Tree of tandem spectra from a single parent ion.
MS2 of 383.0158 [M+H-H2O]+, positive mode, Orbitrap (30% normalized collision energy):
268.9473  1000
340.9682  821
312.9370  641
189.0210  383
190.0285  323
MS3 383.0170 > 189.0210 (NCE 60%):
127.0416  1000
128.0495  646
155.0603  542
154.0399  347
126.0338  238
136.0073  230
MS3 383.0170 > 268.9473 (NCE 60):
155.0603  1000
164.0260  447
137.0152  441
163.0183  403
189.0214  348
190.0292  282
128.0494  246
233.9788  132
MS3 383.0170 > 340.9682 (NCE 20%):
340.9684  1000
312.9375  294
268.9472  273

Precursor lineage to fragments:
C16H17BrClN2O2+ -(C6H10O2)-> C10H7BrClN2+
C16H17BrClN2O2+ -(C3H6)-> C13H11BrClN2O2+
- Anyone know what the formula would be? C16H18BrClN2O3
- Annotated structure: CCOC(=O)c1nc(Br)n(C(C)C)c1C(O)c1ccc(Cl)cc1
